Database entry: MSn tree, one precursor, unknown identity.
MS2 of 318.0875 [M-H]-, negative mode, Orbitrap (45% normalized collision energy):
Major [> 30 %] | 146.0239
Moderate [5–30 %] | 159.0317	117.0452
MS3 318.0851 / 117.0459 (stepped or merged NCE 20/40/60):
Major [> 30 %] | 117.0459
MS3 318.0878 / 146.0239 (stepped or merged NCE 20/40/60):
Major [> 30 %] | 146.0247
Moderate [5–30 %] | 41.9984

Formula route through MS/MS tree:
C18H12N3O3-, minus C11H7NO3 gives C7H5N2-
C18H12N3O3-, minus C10H8N2O gives C8H4NO2-
Q: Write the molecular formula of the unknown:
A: C18H13N3O3
Q: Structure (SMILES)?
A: N1(C(C)C(=O)Nc2ccccc2C#N)C(=O)c2ccccc2C1=O
